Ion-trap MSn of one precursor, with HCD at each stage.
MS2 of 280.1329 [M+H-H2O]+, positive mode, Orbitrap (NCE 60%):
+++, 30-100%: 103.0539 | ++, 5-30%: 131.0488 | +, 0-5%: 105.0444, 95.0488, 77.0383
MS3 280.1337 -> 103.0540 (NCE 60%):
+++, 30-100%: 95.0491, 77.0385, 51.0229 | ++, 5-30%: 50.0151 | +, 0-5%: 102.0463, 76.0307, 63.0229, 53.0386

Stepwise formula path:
C18H18NO2+ -(C10H11NO2)-> C8H7+
1. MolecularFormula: C18H19NO3
2. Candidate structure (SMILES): COc1ccc(C(O)CNC(=O)C=Cc2ccccc2)cc1
3. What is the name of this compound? (-)-aegeline
4. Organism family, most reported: Rutaceae
